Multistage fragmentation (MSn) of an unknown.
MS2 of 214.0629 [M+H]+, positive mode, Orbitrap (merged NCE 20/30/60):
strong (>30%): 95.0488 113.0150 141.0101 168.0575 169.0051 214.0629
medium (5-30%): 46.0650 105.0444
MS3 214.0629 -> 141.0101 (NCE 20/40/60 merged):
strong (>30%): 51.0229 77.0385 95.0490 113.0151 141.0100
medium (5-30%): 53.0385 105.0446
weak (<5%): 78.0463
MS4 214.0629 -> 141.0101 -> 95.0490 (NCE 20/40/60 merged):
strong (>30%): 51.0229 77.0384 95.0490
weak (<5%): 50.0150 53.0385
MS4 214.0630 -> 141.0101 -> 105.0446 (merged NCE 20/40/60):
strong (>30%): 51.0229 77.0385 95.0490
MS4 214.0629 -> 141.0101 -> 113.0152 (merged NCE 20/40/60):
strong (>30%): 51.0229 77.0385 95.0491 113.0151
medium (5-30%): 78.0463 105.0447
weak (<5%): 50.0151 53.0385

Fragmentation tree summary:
C10H13ClNO2+ -(C3H7NO)-> C7H6ClO+ -(CO)-> C6H6Cl+
Q: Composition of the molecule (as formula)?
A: C10H12ClNO2
Q: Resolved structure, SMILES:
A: CN(C)C(C(=O)O)c1ccccc1Cl
